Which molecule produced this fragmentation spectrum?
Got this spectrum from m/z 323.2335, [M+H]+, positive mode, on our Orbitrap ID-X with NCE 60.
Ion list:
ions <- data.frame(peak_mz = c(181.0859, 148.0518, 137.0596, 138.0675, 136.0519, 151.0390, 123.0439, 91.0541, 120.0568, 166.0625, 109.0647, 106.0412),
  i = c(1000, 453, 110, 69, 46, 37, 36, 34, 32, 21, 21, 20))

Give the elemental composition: C18H30N2O3. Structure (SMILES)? CCC(C)N1CCN(Cc2cc(OC)c(OC)c(OC)c2)CC1.
